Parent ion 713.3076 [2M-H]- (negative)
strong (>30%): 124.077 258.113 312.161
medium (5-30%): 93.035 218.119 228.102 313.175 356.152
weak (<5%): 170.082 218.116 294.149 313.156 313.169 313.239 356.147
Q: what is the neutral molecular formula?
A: C20H23NO5
Q: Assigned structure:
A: Cc1oc(CN(C)C(=O)C2CCCOC2c2ccccc2)cc1C(=O)O
Q: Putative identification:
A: 2-methyl-5-{[N-methyl-1-(2-phenyloxan-3-yl)formamido]methyl}furan-3-carboxylic acid
Q: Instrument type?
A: Bruker timsTOF Pro 2
Q: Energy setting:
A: 60 eV
Q: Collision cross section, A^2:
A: 267.5
